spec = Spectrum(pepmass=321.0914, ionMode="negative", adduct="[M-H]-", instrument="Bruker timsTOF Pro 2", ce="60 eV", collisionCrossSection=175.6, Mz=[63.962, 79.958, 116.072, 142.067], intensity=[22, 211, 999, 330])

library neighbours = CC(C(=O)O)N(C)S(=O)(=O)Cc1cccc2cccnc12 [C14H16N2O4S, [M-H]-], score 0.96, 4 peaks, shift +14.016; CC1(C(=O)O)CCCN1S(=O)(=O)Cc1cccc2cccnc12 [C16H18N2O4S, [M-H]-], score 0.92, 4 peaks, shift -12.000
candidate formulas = C15H18N2O4S (-0.2 ppm), C12H22ClF3O2S (+1.7 ppm), C12H16F6O3 (-5.2 ppm), C20H15FO3 (-5.7 ppm), C13H15FN6OS (-7.9 ppm); 70 CHNOPSFCl formulas within 10 ppm
formula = C15H18N2O4S
smiles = CCCN(CC(=O)O)S(=O)(=O)Cc1cccc2cccnc12
name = 2-[N-propyl(quinolin-8-yl)methanesulfonamido]acetic acid
